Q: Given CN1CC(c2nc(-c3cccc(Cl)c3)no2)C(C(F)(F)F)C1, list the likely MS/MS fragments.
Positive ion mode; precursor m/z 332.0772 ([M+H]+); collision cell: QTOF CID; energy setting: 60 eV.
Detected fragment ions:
111.0001 100 C6H4Cl+
112.0562 44 C6H7FN+
89.0201 24 C4H3F2+
152.0686 24 C6H9F3N+
83.0293 22
75.0232 21 C6H3+
109.0267 21 C4H4F3+
CCS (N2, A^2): 177.3
